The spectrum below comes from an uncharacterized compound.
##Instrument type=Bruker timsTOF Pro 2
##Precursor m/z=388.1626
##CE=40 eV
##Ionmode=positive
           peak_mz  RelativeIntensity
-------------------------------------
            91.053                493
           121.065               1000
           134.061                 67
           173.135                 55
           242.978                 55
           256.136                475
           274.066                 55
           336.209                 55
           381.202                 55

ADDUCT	[M+Na]+
NEUTRAL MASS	365.1739
FRAGMENTS	256.136 C16H18NO2+, 134.061 C8H8NO+, 121.065 C8H9O+
FORMULA	C21H23N3O3
RDBE	12
SMILES	COc1cccc(COc2cccc(NCc3noc(C4CC4)n3)c2C)c1
